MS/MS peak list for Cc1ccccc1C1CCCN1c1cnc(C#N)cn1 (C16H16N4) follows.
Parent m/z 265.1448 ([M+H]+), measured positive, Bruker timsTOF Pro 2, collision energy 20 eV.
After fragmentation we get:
Major [30-100%]: 145.1020 [C11H13+] / 173.0833 [C9H9N4+] / 265.1456 [C16H17N4+]
Moderate [5-30%]: 133.0516 [C6H5N4+]
Minor [0-5%]: 105.0707 [C8H9+] / 117.0705 [C9H9+] / 130.0784 [C10H10+]
